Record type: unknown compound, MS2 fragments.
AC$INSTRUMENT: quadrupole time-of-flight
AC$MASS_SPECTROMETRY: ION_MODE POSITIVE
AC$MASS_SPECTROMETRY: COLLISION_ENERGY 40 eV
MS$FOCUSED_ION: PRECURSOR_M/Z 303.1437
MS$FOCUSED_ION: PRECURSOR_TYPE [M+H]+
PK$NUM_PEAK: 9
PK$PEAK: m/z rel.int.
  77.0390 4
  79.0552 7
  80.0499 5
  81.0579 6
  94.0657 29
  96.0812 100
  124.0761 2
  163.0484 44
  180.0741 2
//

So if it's [M+H]+, the molecule itself is 303.1437 - 1.0073 = 302.1364 Da.
33 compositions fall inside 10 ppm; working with C13H17F3N4O (+3.2 ppm; RDBE 6).
Observed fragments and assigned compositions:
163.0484 C6H6F3N2+, loss of C7H12N2O
96.0812 C6H10N+, loss of C7H8F3N3O
94.0657 C6H8N+, loss of C7H10F3N3O
80.0499 C5H6N+, loss of C8H12F3N3O
77.0390 C6H5+, loss of C7H13F3N4O
Suggested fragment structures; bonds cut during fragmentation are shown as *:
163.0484 *Cc1cc(C(F)(F)F)n(C)n1
96.0812 *C12CCC1CNC2
94.0657 *C12CCC1CNC2
Annotation: C1CC2CNCC12C(=O)NCc1cc(C(F)(F)F)n(C)n1, C13H17F3N4O
